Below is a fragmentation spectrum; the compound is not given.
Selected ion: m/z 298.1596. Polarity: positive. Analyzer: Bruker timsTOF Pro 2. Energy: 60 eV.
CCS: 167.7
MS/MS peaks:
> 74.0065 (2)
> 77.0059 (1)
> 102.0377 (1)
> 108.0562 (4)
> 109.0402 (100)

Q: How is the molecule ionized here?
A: [M+H]+
Q: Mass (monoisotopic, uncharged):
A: 297.1511
Q: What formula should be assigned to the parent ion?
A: C14H24N3O2S+
Q: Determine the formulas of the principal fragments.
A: 109.0402 C5H5N2O+, 108.0562 C5H6N3+
Q: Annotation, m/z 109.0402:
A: C5H5N2O+
Q: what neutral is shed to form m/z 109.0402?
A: C9H19NOS
Q: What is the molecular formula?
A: C14H23N3O2S
Q: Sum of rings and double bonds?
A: 5
Q: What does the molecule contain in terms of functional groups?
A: amide, pyrazole
Q: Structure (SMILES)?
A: CCC(CC)n1nc(C)cc1C(=O)N1CC[S+]([O-])CC1
